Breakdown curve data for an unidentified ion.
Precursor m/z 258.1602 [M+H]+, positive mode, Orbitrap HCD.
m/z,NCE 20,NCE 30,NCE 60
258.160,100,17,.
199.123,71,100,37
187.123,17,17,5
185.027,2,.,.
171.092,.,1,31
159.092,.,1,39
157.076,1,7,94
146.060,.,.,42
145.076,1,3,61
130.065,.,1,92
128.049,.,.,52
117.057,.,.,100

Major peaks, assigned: 199.123 C13H15N2+, 187.123 C12H15N2+, 171.092 C11H11N2+, 159.092 C10H11N2+, 157.076 C10H9N2+, 145.076 C9H9N2+, 128.049 C9H6N+. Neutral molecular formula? C15H19N3O. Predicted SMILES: CC(=O)NCc1cn(-c2ccccc2)nc1C(C)C.
